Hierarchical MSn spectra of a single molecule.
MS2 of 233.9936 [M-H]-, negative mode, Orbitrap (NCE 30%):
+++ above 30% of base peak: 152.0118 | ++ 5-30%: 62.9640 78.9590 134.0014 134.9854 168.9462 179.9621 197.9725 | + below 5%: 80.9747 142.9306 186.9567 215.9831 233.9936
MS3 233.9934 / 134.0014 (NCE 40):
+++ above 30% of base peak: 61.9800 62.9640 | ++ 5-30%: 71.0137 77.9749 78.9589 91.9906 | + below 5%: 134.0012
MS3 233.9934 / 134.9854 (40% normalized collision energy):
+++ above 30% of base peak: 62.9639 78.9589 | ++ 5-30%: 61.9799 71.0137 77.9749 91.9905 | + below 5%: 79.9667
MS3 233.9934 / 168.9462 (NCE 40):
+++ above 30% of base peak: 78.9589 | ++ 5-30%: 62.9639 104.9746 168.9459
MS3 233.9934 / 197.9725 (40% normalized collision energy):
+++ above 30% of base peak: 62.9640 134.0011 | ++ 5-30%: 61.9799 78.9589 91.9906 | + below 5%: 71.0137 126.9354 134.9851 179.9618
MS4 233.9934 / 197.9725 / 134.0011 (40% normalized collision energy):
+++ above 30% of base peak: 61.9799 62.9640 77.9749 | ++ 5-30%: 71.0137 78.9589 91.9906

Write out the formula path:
C3H10NO7P2-, minus H5O4P gives C3H5NO3P-
C3H10NO7P2-, minus H6NO3P gives C3H4O4P-
C3H10NO7P2-, minus CH7NO2 gives C2H3O5P2-
C3H10NO7P2-, minus H4O2 gives C3H6NO5P2-, minus HO2P gives C3H5NO3P-
1. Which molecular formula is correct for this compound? C3H11NO7P2
2. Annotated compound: Pamidronic acid
3. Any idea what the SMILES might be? NCCC(O)(P(=O)(O)O)P(=O)(O)O
